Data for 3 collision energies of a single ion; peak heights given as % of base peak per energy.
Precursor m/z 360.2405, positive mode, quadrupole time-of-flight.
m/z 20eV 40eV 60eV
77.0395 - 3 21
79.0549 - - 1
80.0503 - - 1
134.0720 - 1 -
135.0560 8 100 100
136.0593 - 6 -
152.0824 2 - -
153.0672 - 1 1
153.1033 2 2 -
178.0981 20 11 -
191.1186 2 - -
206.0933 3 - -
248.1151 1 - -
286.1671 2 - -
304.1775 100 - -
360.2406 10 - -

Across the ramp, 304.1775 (C15H22N5O2+) is the base peak at the low end and 135.0560 (C7H7N2O+) at the high end.
{"adduct": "[M+H]+", "fragments": "304.1775 C15H22N5O2+; 178.0981 C9H12N3O+; 135.0560 C7H7N2O+", "formula": "C19H29N5O2", "smiles": "CC(NC(=O)c1cc(C2CC2)n(C(C)(C)C)n1)c1nc(C(C)(C)C)no1"}
